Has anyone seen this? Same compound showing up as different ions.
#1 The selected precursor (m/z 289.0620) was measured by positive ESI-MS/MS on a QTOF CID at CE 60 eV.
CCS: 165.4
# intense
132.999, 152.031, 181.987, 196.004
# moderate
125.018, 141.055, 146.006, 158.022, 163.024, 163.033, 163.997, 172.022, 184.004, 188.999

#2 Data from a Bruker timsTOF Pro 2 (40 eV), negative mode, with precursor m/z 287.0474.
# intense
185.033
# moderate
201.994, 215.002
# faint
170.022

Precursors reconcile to 288.0547 from 289.0620 as [M+H]+; 288.0547 from 287.0474 as [M-H]-.
Q: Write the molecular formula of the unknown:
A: C12H11F3N2OS
Q: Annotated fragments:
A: from the [M-H]- precursor, 215.002 C9H4F3NS-; 201.994 C8H3F3NS-; 170.022 C8H3F3N-
Q: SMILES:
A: O=C(N)C(CC)Sc1ccc(C#N)c(C(F)(F)F)c1
